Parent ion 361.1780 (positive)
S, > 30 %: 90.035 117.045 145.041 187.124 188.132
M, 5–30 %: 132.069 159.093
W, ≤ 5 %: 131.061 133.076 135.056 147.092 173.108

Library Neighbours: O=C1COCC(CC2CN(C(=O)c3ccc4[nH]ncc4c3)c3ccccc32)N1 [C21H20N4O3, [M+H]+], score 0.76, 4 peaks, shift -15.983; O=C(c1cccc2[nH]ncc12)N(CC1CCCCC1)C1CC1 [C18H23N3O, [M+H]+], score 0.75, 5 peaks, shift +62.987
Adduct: [M+H]+
Formula: C20H20N6O
Fragments: 188.132 C12H16N2+; 187.124 C12H15N2+; 159.093 C10H11N2+; 132.069 C8H8N2+; 90.035 C6H4N+
Groups: amide, aniline nitrogen, benzene ring, piperidine
Smiles: O=C(c1cccc(-n2cnnn2)c1)N1CC2CCCCN2c2ccccc21
Instrument: Bruker timsTOF Pro 2
Collision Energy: 40 eV
Ccs: 185.8
